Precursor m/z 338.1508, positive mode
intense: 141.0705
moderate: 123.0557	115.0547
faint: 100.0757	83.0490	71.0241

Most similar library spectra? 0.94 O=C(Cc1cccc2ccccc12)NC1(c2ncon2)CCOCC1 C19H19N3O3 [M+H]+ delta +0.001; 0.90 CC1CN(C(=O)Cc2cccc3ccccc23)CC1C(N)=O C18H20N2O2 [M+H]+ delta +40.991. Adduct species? [M+H]+. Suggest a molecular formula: C19H19N3O3. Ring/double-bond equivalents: 12. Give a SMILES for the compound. O1CCC(NC(=O)Cc2ccc3ccccc3c2)(c2ncon2)CC1. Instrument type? Bruker timsTOF Pro 2. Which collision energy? 60 eV. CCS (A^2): 175.3.
